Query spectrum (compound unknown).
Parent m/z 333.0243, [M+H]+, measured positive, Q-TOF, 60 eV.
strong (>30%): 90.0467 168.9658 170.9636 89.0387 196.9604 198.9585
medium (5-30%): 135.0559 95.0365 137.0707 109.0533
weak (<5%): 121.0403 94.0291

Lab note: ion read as [M+H]+, so M = 333.0243 - 1.0073 = 332.0170 Da.
The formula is C15H13BrN2O2 (+3.0 ppm, RDBE 10).
Given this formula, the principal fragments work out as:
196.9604 C8H6BrO+, loss of C7H8N2O
168.9658 C7H6Br+, loss of C8H8N2O2
137.0707 C7H9N2O+, loss of C8H5BrO
135.0559 C7H7N2O+, loss of C8H7BrO
121.0403 C6H5N2O+, loss of C9H9BrO
109.0533 C6H7NO+, loss of C9H7BrNO
95.0365 C5H5NO+, loss of C10H9BrNO
90.0467 C7H6+, loss of C8H8BrN2O2
89.0387 C7H5+, loss of C8H9BrN2O2
Substructure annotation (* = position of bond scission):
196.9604 *C(=O)c1ccc(C)cc1Br
168.9658 *c1ccc(C)cc1Br
137.0707 *N1CCOc2ccncc21
135.0559 *N1CCOc2ccncc21
Structure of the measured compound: 4-(2-bromo-4-methylbenzoyl)-2H,3H,4H-pyrido[4,3-b][1,4]oxazine, C15H13BrN2O2, O1CCN(C(=O)c2ccc(C)cc2Br)c2cnccc21.
